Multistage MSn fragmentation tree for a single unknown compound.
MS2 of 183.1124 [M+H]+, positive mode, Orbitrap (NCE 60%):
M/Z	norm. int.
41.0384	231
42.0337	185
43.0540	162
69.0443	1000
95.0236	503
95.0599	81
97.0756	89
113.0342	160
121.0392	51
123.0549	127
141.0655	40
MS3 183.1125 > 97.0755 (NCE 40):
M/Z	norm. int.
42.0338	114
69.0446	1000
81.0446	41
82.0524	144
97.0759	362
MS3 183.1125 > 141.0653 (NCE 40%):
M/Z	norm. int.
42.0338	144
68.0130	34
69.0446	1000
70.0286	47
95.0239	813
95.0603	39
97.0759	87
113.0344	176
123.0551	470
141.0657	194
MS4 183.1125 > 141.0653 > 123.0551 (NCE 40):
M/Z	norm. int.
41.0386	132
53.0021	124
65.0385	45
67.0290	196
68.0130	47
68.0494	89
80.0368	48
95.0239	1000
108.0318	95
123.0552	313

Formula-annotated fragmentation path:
C9H15N2O2+ -(C4H6O2)-> C5H9N2+
C9H15N2O2+ -(C3H6)-> C6H9N2O2+ -(H2O)-> C6H7N2O+
Molecular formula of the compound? C9H14N2O2. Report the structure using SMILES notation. C(C)(C)c1nn(CC)cc1C(=O)O.
